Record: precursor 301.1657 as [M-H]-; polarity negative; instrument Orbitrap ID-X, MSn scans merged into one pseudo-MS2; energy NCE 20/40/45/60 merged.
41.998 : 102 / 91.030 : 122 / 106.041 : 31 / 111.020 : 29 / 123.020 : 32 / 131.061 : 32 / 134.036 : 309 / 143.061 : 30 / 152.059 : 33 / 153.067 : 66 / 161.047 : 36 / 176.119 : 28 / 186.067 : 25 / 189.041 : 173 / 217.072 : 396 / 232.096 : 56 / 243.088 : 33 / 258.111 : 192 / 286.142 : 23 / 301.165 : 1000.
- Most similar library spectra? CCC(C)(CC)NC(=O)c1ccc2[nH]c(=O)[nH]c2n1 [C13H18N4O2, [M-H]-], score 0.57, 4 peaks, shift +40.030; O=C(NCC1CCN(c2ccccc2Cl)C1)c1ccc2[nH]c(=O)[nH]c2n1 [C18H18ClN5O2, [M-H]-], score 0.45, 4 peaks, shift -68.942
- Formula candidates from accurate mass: C11H22F4N4O (0.0 ppm), C15H26O6 (+0.1 ppm), C14H21F3N4 (+3.8 ppm), C16H22N4O2 (-4.3 ppm), C16H27FO2S (+4.6 ppm); 10 CHNOPSFCl formulas within 5 ppm
- Deduce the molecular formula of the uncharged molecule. C16H22N4O2
- Fragment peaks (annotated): 258.111 C13H14N4O2-, 217.072 C10H9N4O2-, 189.041 C8H5N4O2-, 134.036 C6H4N3O-, 91.030 C5H3N2-
- The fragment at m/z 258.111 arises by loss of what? C3H7
- What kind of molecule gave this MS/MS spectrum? Amino acids, peptides, and analogues
- Origin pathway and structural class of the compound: Alkaloids > Histidine alkaloids > Imidazole alkaloids
- Chemical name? Aurantiamine
- Give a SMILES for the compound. C=CC(C)(C)c1[nH]cnc1C=C1NC(=O)C(C(C)C)NC1=O
- Characteristic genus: Penicillium
